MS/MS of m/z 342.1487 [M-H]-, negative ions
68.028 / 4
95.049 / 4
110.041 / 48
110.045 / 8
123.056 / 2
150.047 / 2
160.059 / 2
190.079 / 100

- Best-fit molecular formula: C16H18FN7O
- Functional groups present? urea, benzene ring, pyrazole, aryl fluoride
- What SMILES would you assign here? Cc1cc(NC(=O)NCCCn2ccnn2)nn1-c1cccc(F)c1
- Instrument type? Bruker timsTOF Pro 2
- Which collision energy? 40 eV
- CCS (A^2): 186.1
